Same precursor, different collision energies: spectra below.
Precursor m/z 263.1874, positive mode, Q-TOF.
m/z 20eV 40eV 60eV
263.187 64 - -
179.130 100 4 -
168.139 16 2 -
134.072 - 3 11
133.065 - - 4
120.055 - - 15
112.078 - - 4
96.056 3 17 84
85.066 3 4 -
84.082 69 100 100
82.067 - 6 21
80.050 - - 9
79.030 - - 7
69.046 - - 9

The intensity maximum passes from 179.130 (C9H15N4+) at low energy to 84.082 (C5H10N+) at high energy.
Question: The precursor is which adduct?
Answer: [M+H]+
Question: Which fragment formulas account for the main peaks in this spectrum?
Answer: 179.130 C9H15N4+, 168.139 C10H18NO+, 134.072 C7H8N3+, 120.055 C6H6N3+, 96.056 C4H6N3+, 84.082 C5H10N+
Question: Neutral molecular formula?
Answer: C14H22N4O
Question: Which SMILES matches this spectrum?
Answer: CC(C)CC(=O)N1CCC(Nc2cnccn2)CC1
